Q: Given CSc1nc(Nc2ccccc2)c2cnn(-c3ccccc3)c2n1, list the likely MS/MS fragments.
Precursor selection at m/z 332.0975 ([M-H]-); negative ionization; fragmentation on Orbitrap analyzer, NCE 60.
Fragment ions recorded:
(316.0642 194) [C17H10N5S-]
(298.1080 30)
(257.0814 69)
(180.0427 156)
(168.0806 57)
(143.0604 20)
(141.0447 999)
(117.0449 252)
(117.0197 115)
(92.0498 61) [C6H6N-]
(90.0089 115)
(65.0138 191)
(64.0060 115)
(57.9750 281)
(41.0139 60)
